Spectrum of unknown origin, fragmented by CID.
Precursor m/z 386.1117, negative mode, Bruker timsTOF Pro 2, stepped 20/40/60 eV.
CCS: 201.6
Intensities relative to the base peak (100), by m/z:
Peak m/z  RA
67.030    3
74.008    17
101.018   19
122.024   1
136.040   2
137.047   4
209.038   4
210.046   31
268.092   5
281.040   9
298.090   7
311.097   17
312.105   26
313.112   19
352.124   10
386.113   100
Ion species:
[M-H]-
Which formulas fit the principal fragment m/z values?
281.040 C10H11N5OS2-, 268.092 C15H14N3S-, 101.018 C3H5N2S-
Assign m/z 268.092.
C15H14N3S-
If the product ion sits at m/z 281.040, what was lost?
C8H9
Suggest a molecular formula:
C18H21N5OS2
Which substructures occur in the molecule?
urea, benzene ring, thiazole
Top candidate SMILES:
c1(C)cccc(Cc2sc(NC(=O)N(C)Cc3nnc(C)s3)nc2C)c1
